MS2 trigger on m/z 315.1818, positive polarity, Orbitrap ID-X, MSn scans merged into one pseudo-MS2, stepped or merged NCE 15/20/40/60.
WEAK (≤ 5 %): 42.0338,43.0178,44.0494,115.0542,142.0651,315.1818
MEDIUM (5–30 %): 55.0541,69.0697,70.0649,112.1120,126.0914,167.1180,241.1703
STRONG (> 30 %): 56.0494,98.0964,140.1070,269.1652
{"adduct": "[M+H]+", "candidate_formulas": "C8H24FN8O2P (+0.4 ppm), C17H22N4O2 (+0.8 ppm), C10H22N10S (-1.4 ppm), C9H26N6O4S (+2.9 ppm), C12H23ClN8 (+3.5 ppm); 14 CHNOPSFCl formulas within 5 ppm", "formula": "C17H22N4O2", "precursor_ion": "C17H23N4O2+", "fragments": "140.1070 C8H14NO+, 98.0964 C6H12N+, 56.0494 C3H6N+", "smiles": "CC1CCN(C(=O)Cn2cc(C(O)c3ccccc3)nn2)CC1"}
